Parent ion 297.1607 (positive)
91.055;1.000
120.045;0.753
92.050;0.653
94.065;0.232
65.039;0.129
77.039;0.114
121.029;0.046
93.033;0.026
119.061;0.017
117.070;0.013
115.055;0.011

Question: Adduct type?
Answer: [M+H]+
Question: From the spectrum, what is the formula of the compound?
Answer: C18H20N2O2
Question: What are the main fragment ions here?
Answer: 120.045 C7H6NO+, 94.065 C6H8N+, 92.050 C6H6N+, 91.055 C7H7+, 77.039 C6H5+
Question: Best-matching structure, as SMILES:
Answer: CC(=O)Nc1ccc(C(=O)NCCCc2ccccc2)cc1
Question: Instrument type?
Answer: Bruker timsTOF Pro 2
Question: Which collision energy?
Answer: 60 eV
Question: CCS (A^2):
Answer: 171.6
